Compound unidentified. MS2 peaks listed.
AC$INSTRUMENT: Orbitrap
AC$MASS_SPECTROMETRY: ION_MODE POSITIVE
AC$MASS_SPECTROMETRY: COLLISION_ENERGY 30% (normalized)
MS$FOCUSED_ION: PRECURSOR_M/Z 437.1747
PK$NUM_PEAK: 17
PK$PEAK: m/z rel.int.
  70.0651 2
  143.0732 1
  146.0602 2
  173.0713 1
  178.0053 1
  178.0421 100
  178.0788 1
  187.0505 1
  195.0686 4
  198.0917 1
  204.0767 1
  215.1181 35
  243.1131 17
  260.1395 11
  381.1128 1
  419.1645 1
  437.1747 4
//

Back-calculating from [M+H]+, 437.1747 - 1.0073 yields a neutral mass of 436.1674 Da.
Formula: C24H25ClN4O2, +1.9 ppm, RDBE 14 (one of 108 candidates at 5 ppm).
Fragment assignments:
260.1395 C14H18N3O2+, loss of C10H8ClN
243.1131 C14H15N2O2+, loss of C10H11ClN2
215.1181 C13H15N2O+, loss of C11H11ClN2O
195.0686 C10H12ClN2+, loss of C14H14N2O2
178.0421 C10H9ClN+, loss of C14H17N3O2
Pieces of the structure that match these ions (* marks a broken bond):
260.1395 *NC(=O)Cc1nn(CC(C)C)c(=O)c2ccccc12
243.1131 *C(=O)Cc1nn(CC(C)C)c(=O)c2ccccc12
215.1181 *Cc1nn(CC(C)C)c(=O)c2ccccc12
195.0686 *NCCc1c[nH]c2ccc(Cl)cc12
Structural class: Benzodiazines
Pretty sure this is CC(C)Cn1nc(CC(=O)NCCc2c[nH]c3ccc(Cl)cc23)c2ccccc2c1=O - formula checks out as C24H25ClN4O2.
